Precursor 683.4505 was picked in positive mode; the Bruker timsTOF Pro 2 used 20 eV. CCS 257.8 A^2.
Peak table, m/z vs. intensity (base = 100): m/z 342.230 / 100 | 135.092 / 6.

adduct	[2M+H]+
neutral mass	341.2216
formula	C19H27N5O
fragments	342.230 C19H28N5O+; 135.092 C8H11N2+
smiles	CC(C)NC(=O)Nc1ccc(CNC2CCCc3c2cnn3C)cc1
name	1-(4-{[(1-methyl-4,5,6,7-tetrahydro-1H-indazol-4-yl)amino]methyl}phenyl)-3-(propan-2-yl)urea
